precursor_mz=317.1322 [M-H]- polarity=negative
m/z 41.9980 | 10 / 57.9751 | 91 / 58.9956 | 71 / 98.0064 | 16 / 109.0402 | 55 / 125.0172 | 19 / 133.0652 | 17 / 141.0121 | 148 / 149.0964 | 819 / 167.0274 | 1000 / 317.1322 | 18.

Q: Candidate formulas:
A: C11H25Cl2FN4O (+1.7 ppm), C17H22N2O2S (-2.3 ppm), C13H25ClF2O4 (-4.6 ppm); 24 CHNOPSFCl formulas within 5 ppm
Q: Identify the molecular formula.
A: C17H22N2O2S
Q: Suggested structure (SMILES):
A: c1(C)ccc(C(C)C)c(OCCSc2nc(=O)cc(C)[nH]2)c1
Q: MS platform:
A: Orbitrap ID-X
Q: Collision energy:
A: stepped or merged NCE 15/20/60
